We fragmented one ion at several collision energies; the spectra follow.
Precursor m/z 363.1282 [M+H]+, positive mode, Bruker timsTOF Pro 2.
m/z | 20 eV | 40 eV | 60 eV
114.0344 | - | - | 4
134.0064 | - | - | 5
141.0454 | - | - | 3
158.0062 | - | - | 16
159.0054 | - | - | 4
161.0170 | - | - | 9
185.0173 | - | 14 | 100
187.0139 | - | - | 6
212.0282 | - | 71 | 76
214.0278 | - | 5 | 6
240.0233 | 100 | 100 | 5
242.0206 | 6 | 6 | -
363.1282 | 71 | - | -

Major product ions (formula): 240.0233 C12H6N3OS+, 212.0282 C11H6N3S+. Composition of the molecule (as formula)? C20H18N4OS. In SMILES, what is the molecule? C1C2CC=CCC2CN1C(=O)c1nccnc1-c1nc2ccccc2s1.
